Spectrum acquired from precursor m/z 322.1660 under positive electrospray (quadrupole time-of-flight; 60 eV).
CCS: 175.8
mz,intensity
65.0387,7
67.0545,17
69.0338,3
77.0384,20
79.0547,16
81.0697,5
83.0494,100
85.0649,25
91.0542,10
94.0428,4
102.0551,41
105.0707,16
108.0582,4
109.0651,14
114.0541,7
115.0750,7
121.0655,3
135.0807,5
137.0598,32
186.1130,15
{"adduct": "[M+H]+", "formula": "C17H23NO5", "precursor_ion": "C17H24NO5+", "fragments": "137.0598 C8H9O2+, 102.0551 C4H8NO2+, 85.0649 C5H9O+, 83.0494 C5H7O+, 77.0384 C6H5+", "smiles": "COc1ccc2c(c1)OCCN(C(=O)COCC1CCOC1)C2", "name": "1-(8-methoxy-2,3,4,5-tetrahydro-1,4-benzoxazepin-4-yl)-2-[(oxolan-3-yl)methoxy]ethan-1-one"}
